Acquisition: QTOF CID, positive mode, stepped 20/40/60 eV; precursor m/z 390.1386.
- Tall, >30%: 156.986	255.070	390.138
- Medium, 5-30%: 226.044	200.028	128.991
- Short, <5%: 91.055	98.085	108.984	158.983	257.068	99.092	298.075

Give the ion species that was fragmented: [M+H]+
Assignment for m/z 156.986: C7H3ClFO+
Identify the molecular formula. C20H21ClFN3O2
Structure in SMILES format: O=C(CN1CCN(C(=O)c2c(F)cccc2Cl)CC1)NCc1ccccc1
